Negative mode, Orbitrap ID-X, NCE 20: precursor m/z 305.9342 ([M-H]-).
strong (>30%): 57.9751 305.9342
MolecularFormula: C11H6BrN3OS. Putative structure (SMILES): N#Cc1c(-c2ccc(Br)cc2)[nH]c(=S)[nH]c1=O.
